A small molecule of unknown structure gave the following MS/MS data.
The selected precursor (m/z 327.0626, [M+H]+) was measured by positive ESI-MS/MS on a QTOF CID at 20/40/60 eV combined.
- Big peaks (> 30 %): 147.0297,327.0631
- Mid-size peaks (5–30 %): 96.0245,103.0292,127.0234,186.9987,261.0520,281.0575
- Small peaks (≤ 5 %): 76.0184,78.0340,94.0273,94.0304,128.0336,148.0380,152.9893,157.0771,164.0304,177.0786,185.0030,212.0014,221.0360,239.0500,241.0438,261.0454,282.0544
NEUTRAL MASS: 326.0548
PRECURSOR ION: C11H14F3N2O4S+
FRAGMENTS: 281.0575 C10H12F3N2O2S+, 148.0380 C6H5F3N+, 78.0340 C5H4N+
FORMULA: C11H13F3N2O4S
RDBE: 5
SMILES: CC(C)C(NS(=O)(=O)c1cccnc1C(F)(F)F)C(=O)O
